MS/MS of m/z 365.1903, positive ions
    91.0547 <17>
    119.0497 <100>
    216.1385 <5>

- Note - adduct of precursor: [M+H]+
- Proposed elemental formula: C19H28N2O3S
- What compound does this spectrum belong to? N-cyclobutyl-N-[1-(3-methylbenzoyl)azepan-4-yl]methanesulfonamide
- Identify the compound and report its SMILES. Cc1cccc(C(=O)N2CCCC(N(C3CCC3)S(C)(=O)=O)CC2)c1
- Which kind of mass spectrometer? Bruker timsTOF Pro 2
- Which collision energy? 40 eV
- CCS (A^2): 186.1
